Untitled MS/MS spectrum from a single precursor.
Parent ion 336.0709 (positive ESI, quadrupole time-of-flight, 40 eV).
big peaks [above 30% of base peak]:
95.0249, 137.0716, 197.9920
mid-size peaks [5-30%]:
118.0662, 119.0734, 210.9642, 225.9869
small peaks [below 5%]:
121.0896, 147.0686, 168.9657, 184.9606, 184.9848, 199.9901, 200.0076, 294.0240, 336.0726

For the [M+H]+ case the neutral comes to 336.0709 - 1.0073 = 335.0636 Da.
Elemental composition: C15H18BrN3O, +0.9 ppm, RDBE 8.
Main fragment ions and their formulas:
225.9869 C9H9BrNO+, loss of C6H10N2
210.9642 C8H6BrNO+, loss of C7H13N2
197.9920 C8H9BrN+, loss of C7H10N2O
137.0716 C7H9N2O+, loss of C8H10BrN
119.0734 C8H9N+, loss of C7H10BrN2O
118.0662 C8H8N+, loss of C7H11BrN2O
95.0249 C4H3N2O+, loss of C11H16BrN
Top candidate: N-(4-bromo-2-methylphenyl)-N-methyl-1-propyl-1H-pyrazole-4-carboxamide, C15H18BrN3O, SMILES CCCn1cc(C(=O)N(C)c2ccc(Br)cc2C)cn1
